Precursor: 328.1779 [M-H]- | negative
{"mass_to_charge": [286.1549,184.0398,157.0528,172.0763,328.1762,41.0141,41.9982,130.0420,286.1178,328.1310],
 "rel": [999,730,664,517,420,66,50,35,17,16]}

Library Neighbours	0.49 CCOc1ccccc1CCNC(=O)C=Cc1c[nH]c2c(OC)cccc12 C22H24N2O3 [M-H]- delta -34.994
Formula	C17H23N5O2
Name	H-Arg-4MbetaNA
Smiles	N(CCCC(N)C(=O)Nc1cc(OC)c2ccccc2c1)=C(N)N
Instrument	Orbitrap ID-X
Collision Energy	stepped or merged NCE 20/30/60
